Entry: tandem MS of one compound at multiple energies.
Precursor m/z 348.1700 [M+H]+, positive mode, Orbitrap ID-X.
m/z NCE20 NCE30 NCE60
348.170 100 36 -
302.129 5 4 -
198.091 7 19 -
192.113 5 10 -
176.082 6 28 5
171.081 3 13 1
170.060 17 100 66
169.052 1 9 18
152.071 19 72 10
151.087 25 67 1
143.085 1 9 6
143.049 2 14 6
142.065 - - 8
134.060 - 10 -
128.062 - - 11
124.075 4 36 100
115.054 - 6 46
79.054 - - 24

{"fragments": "198.091 C13H12NO+, 176.082 C9H10N3O+, 171.081 C12H11O+, 170.060 C11H8NO+, 169.052 C11H7NO+, 151.087 C8H11N2O+, 143.049 C10H7O+, 134.060 C8H8NO+", "formula": "C21H21N3O2", "smiles": "CCOc1ccc2ccccc2c1C=NNC(=O)c1ccc(CC)cn1"}
